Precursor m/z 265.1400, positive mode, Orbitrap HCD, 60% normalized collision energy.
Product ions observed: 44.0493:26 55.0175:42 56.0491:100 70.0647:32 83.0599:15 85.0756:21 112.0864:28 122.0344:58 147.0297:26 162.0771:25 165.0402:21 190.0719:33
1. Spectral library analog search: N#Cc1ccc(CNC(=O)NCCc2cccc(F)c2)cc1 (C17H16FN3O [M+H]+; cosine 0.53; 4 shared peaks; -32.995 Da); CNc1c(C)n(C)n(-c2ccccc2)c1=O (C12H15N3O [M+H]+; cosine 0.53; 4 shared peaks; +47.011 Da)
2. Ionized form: [M+H]+
3. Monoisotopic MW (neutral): 264.1335
4. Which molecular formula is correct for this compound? C11H16N6O2
5. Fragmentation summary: 190.0719 C8H8N5O+, 165.0402 C6H5N4O2+, 162.0771 C7H8N5+, 147.0297 C6H3N4O+, 85.0756 C4H9N2+, 70.0647 C4H8N+, 56.0491 C3H6N+, 44.0493 C2H6N+
6. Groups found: methoxy, secondary amine, piperazine, pyrimidine
7. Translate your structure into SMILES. COCc1cc(=O)n2[nH]c(N3CCNCC3)nc2n1
